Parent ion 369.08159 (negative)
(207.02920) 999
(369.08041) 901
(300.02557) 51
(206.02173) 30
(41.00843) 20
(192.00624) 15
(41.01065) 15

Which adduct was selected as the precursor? [M-H]-
Which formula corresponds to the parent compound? C16H18O10
NP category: Shikimates and Phenylpropanoids; Coumarins; Simple coumarins
Tentative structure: COc1cc2ccc(=O)oc2c(OC2OC(CO)C(O)C(O)C2O)c1O
So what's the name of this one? Fraxin
Organisms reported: Fraxinus ornus, Fraxinus longicuspis, Fraxinus excelsior and 9 more
Which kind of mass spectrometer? Orbitrap ID-X
Which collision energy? NCE 20%
